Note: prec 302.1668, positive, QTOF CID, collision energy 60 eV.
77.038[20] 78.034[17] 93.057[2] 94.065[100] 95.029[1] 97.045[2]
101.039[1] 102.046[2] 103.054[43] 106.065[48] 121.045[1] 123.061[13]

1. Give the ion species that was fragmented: [M+H]+
2. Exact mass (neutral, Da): 301.1590
3. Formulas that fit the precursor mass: C19H24ClN (-0.7 ppm), C17H20FN3O (+1.6 ppm), C15H25FNO2P (-3.9 ppm), C7H21F2N9S (-4.5 ppm), C12H20F5N3 (+5.9 ppm); 21 CHNOPSFCl formulas within 10 ppm
4. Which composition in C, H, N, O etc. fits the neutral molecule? C17H20FN3O
5. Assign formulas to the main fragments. 106.065 C7H8N+, 103.054 C8H7+, 94.065 C6H8N+, 78.034 C5H4N+, 77.038 C6H5+
6. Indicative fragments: 77.038 = phenyl
7. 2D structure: CC(NC(=O)N(C)CCc1ccccn1)c1ccc(F)cc1
8. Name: 1-[1-(4-fluorophenyl)ethyl]-3-methyl-3-[2-(pyridin-2-yl)ethyl]urea
